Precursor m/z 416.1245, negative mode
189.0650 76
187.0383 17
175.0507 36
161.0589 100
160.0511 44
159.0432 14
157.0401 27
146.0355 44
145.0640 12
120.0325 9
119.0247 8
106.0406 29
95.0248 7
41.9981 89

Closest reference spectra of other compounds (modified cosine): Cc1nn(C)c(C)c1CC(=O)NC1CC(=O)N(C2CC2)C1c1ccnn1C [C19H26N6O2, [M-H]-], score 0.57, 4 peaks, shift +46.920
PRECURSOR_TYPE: [M+Cl]-
Neutral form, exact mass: 381.1549
Which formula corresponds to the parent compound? C18H19N7O3
Main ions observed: 160.0511 C8H6N3O-; 157.0401 C9H5N2O-; 145.0640 C8H7N3-; 41.9981 CNO-
Key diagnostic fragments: 41.9981 = cyanate
Notes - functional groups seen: amide; methoxy; urea; benzene ring
Report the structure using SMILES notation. COc1ccc(NC(=O)NCc2cccc(C(N)=O)c2)cc1-n1nnnc1C
Instrument: Orbitrap ID-X
Collision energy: 60% (normalized)
